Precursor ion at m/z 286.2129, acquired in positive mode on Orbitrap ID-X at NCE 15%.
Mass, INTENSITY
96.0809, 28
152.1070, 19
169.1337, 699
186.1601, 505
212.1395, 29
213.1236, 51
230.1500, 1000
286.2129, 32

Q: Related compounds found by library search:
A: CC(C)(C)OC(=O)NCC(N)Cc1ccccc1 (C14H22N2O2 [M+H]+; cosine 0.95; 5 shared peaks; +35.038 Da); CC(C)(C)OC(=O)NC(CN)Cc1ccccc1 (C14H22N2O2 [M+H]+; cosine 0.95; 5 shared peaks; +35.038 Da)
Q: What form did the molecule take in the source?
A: [M+H]+
Q: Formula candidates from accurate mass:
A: C14H27N3O3 (+1.3 ppm)
Q: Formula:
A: C14H27N3O3
Q: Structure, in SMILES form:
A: CN(C)C(=O)C1CCC(N)C(NC(=O)OC(C)(C)C)C1
